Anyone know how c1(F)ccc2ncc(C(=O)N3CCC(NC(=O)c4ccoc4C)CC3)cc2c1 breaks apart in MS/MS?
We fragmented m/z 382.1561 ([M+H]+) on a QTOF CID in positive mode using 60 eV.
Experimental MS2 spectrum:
101.039:2.0
109.029:94.4
119.029:5.9
126.035:7.2
128.050:2.6
146.041:100.0
148.056:20.2
154.040:4.0
174.036:11.6
176.051:10.7
CCS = 195.8
